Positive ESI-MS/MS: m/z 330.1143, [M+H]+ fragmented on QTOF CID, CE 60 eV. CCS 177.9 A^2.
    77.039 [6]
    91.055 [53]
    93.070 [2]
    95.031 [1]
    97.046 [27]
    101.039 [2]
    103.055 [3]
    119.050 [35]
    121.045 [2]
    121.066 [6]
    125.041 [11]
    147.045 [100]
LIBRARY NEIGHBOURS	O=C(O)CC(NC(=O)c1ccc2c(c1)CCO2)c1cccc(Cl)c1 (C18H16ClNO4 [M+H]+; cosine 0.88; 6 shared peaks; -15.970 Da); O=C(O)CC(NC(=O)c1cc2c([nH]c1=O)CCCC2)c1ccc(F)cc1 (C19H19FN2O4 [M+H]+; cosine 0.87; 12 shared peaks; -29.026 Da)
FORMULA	C18H16FNO4
FRAGMENTS	147.045 C9H7O2+; 97.046 C6H6F+
SMILES	O=C(O)CC(NC(=O)c1ccc2c(c1)CCO2)c1ccc(F)cc1
